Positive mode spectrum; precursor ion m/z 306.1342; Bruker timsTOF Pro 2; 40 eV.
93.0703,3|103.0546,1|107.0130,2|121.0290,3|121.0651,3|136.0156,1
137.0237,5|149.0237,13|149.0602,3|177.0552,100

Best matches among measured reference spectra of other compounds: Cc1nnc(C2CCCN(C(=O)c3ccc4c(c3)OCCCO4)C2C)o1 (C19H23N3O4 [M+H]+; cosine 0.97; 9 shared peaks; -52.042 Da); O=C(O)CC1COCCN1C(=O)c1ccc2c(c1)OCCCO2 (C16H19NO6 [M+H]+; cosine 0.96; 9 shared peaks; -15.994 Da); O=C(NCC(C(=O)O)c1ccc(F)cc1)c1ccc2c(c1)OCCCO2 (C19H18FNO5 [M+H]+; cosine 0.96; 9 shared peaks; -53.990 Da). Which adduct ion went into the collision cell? [M+H]+. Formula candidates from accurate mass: C16H19NO5 (+2.0 ppm), C17H15N5O (-2.4 ppm), C14H16FN5O2 (-6.2 ppm), C11H19F4NO4 (+6.2 ppm); 30 CHNOPSFCl formulas within 10 ppm. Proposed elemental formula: C16H19NO5. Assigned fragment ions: 177.0552 C10H9O3+, 149.0237 C8H5O3+, 137.0237 C7H5O3+. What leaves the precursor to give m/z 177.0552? C6H11NO2. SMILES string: O=C(O)CC1CCCN1C(=O)c1ccc2c(c1)OCCCO2.
